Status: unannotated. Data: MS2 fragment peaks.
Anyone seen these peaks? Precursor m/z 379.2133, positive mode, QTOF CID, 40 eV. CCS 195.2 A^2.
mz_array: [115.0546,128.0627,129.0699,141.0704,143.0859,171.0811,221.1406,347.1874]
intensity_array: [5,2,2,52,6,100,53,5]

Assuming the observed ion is [M+H]+, M is 379.2133 - 1.0073 = 378.2060 Da.
Mass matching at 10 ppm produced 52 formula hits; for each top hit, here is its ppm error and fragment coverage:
C22H26N4O2 +1.2 ppm, 99%
C19H27FN4O3 -1.8 ppm, 98%
C22H34OS2 +2.4 ppm, 99%
C15H23FN10O +5.3 ppm, 100%
C22H26N4O2 or C15H23FN10O? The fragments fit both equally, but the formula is C22H26N4O2 (+1.2 ppm, RDBE 12).
Fragments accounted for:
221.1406 C11H17N4O+, loss of C11H10O
171.0811 C12H11O+, loss of C10H16N4O
143.0859 C11H11+, loss of C11H16N4O2
141.0704 C11H9+, loss of C11H18N4O2
115.0546 C9H7+, loss of C13H20N4O2
With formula C22H26N4O2, the structure that explains the spectrum is COc1ccc2ccccc2c1CNc1cc(N2CCCC(CO)C2)ncn1.
